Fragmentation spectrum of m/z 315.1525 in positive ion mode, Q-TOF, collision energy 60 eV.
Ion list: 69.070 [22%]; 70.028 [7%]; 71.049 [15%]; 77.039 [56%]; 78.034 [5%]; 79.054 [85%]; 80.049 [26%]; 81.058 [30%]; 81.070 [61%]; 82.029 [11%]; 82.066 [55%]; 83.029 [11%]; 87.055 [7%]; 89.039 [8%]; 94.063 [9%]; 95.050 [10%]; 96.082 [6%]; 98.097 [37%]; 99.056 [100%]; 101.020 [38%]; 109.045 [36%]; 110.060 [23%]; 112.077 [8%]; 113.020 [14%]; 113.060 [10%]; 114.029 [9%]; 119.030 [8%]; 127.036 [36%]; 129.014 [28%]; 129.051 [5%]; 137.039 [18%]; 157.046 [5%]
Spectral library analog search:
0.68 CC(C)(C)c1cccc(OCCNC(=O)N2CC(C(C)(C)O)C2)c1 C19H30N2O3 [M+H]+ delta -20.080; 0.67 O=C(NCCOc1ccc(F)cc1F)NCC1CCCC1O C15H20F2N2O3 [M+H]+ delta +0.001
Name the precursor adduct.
[M+H]+
Exact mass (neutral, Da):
314.1442
Formula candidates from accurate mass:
C14H25ClF2O3 (-2.6 ppm), C15H20F2N2O3 (+3.3 ppm), C13H22F4N2S (+4.0 ppm), C11H27N2O4PS (+7.3 ppm), C20H20F2O (-9.5 ppm); 41 CHNOPSFCl formulas within 10 ppm
Elemental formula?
C15H20F2N2O3
RDBE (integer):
6
Which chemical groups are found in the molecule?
alcohol, urea, benzene ring, aryl fluoride
Candidate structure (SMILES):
CC(C)(O)C1CN(C(=O)NCCOc2ccc(F)cc2F)C1
Name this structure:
N-[2-(2,4-difluorophenoxy)ethyl]-3-(2-hydroxypropan-2-yl)azetidine-1-carboxamide
